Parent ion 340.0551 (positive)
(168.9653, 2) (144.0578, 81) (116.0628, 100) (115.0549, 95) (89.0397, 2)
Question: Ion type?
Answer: [M+H]+
Question: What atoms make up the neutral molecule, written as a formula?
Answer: C15H18BrNO3
Question: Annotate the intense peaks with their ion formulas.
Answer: 144.0578 C10H8O+; 116.0628 C9H8+; 115.0549 C9H7+
Question: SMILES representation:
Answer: C(=O)(NC(C)(C)C(=O)OC)C1CC1c1ccc(Br)cc1
Question: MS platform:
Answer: Bruker timsTOF Pro 2
Question: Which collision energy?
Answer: 60 eV
Question: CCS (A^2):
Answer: 177.0
